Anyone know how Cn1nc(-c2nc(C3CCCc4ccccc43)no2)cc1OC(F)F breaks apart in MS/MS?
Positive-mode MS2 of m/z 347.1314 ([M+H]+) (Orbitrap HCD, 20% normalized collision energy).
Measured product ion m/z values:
129.0698:3 [C10H9+] / 131.0854:100 [C10H11+] / 156.0806:51 / 172.0996:2 [C11H12N2+] / 174.0914:17 / 175.0316:8 / 192.0579:3 / 193.0419:66 / 319.1003:8 [C15H13F2N4O2+] / 347.1310:13 [C17H17F2N4O2+]
